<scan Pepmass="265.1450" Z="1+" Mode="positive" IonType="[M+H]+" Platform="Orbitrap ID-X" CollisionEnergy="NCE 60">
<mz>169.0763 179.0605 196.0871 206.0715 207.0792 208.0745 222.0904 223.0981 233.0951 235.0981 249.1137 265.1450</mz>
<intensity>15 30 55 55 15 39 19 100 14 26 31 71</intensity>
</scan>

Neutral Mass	264.1375
Precursor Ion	C16H17N4+
Formula	C16H16N4
Groups	aniline nitrogen; nitrile; pyridine
Smiles	Nc1nc2c(c(-c3cccnc3)c1C#N)CC(C)CC2
